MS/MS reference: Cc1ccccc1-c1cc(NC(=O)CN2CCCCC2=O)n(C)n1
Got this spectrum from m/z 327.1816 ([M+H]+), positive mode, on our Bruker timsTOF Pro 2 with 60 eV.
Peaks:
[84.082,100] [C5H10N+] | [91.055,14] [C7H7+] | [103.055,4] | [112.077,31] [C6H10NO+] | [117.058,6] | [118.065,4] | [130.066,25] | [132.077,15] | [144.082,11] | [145.077,2] | [146.085,5] | [147.092,5] | [155.061,3] [C10H7N2+] | [156.069,7] [C10H8N2+] | [157.077,8] [C10H9N2+] | [171.093,9] [C11H11N2+] | [172.093,6] | [173.096,29] | [188.119,52] [C11H14N3+]
